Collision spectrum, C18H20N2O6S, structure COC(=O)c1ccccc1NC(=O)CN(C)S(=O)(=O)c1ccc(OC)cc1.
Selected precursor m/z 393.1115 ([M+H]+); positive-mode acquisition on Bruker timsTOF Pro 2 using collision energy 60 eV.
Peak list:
Large (>30%): 77.039, 92.026, 107.050, 123.045
Medium (5-30%): 79.055, 95.049, 135.056, 171.012
